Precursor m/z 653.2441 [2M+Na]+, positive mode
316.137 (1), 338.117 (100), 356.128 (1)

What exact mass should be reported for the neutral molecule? 315.1271. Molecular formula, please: C18H18FNO3. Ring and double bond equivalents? 10. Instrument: Bruker timsTOF Pro 2. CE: 20 eV. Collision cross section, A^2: 256.1.
